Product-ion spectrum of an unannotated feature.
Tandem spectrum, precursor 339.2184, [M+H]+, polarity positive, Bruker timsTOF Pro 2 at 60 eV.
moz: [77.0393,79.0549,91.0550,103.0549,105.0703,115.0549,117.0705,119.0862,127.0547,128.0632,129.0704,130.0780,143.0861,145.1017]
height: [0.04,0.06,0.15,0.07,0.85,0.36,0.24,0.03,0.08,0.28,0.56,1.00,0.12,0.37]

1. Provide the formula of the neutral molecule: C20H26N4O
2. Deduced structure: Cc1cc(C)cc(C2(C(=O)N3CCC(Cn4cncn4)CC3)CC2)c1
